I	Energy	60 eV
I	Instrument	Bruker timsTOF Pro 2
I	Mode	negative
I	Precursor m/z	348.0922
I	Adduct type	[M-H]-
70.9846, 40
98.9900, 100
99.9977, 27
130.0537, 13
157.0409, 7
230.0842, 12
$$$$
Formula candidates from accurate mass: C18H15N5OS (-0.7 ppm), C12H17ClF5N3O (+4.1 ppm), C12H20ClN5O3S (+5.6 ppm), C12H23ClF2NO4P (-7.6 ppm), C11H24FNO6S2 (-9.8 ppm); 83 CHNOPSFCl formulas within 10 ppm. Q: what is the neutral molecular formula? C18H15N5OS. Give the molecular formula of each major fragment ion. 230.0842 C16H10N2-, 157.0409 C9H5N2O-, 130.0537 C8H6N2-, 99.9977 C2H2N3S-. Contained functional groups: amide, nitrile, thioether, benzene ring. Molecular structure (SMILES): C(=O)(Nc1cc(C#N)ccc1C)c1ccc(CSc2nnc[nH]2)cc1.
